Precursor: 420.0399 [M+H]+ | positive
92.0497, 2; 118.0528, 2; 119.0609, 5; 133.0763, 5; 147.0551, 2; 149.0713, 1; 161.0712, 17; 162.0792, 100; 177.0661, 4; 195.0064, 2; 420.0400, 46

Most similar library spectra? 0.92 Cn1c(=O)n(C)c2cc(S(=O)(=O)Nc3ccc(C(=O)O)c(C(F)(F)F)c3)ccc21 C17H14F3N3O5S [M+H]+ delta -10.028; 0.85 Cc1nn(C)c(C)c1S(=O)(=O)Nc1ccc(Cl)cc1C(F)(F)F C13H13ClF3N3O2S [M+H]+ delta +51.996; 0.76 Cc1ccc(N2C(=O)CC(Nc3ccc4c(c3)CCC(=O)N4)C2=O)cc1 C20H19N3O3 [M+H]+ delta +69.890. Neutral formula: C16H13ClF3N3O3S. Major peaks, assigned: 161.0712 C9H9N2O+, 133.0763 C8H9N2+, 119.0609 C7H7N2+. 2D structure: Cn1c(=O)n(C)c2cc(S(=O)(=O)Nc3cc(C(F)(F)F)ccc3Cl)ccc21. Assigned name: N-[2-chloro-5-(trifluoromethyl)phenyl]-1,3-dimethyl-2-oxo-2,3-dihydro-1H-1,3-benzodiazole-5-sulfonamide. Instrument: Bruker timsTOF Pro 2. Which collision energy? stepped 20/40/60 eV. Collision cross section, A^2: 189.7.
